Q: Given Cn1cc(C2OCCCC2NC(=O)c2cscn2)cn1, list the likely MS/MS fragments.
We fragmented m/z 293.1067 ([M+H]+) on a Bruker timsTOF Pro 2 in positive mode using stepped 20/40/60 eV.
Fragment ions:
- high: 95.0611 [C5H7N2+]; 165.1031 [C9H13N2O+]
- mid: 109.0767 [C6H9N2+]; 111.9858 [C4H2NOS+]; 137.0717 [C7H9N2O+]
- low: 123.0566 [C6H7N2O+]; 211.0541 [C9H11N2O2S+]
